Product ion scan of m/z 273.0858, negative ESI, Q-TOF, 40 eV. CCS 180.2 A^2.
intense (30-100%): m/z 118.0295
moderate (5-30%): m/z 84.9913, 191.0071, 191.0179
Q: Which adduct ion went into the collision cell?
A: [M-H]-
Q: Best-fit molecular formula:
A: C12H13F3N2O2
Q: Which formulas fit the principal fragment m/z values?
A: 84.9913 CF3O-
Q: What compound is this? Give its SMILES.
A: NC1c2ccccc2CC1NC(=O)COC(F)(F)F
